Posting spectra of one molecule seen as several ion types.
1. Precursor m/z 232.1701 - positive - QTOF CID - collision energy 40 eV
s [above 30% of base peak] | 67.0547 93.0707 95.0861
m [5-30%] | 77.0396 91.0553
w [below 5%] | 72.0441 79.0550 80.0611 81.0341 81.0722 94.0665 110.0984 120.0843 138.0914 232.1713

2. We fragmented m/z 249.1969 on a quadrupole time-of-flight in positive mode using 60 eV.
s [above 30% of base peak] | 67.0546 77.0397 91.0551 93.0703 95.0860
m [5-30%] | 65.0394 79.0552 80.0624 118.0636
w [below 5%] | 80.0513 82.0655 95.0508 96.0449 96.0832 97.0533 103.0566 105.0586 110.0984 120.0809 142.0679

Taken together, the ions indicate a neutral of 248.1894 from 232.1701 as [M+H-NH3]+; 248.1896 from 249.1969 as [M+H]+.
Question: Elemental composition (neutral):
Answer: C15H24N2O
Question: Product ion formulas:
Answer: from the [M+H-NH3]+ precursor, 95.0861 C7H11+; 93.0707 C7H9+; 91.0553 C7H7+; 77.0396 C6H5+; 67.0547 C5H7+
Question: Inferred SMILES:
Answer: NC1CC2CC(C(=O)NC3CCC=CCC3)CC12
